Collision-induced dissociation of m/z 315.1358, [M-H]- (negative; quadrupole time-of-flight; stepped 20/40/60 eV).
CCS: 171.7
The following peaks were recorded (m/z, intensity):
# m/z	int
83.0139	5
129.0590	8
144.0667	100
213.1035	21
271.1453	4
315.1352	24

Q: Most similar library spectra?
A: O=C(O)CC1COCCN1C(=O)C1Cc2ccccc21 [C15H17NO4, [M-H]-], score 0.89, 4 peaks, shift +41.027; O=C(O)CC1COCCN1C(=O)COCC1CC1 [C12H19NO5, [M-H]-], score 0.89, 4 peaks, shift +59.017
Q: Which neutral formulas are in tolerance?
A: C17H20N2O4 (+2.4 ppm), C7H19ClF2N10 (-6.3 ppm), C12H26F2N2OS2 (-7.5 ppm), C10H25N2O7P (+9.9 ppm); 46 CHNOPSFCl formulas within 10 ppm
Q: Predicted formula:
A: C17H20N2O4
Q: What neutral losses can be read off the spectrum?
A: CO2 (carbon dioxide) to 271.1453
Q: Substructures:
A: carboxylic acid; amide; benzene ring; indole; morpholine
Q: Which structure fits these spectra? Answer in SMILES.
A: O=C(O)CC1COCCN1C(=O)CCc1ccc2[nH]ccc2c1
